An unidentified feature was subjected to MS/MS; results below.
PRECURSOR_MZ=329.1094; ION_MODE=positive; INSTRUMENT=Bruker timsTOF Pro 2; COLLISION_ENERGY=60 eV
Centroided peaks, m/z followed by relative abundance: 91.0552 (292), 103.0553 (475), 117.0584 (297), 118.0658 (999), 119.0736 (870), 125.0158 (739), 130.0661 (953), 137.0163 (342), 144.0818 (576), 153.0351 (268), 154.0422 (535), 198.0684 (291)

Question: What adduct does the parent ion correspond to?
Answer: [M+H]+
Question: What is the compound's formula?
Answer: C15H21ClN2O2S
Question: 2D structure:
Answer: CSCCC(N)C(=O)N1CCOC(c2ccccc2Cl)C1
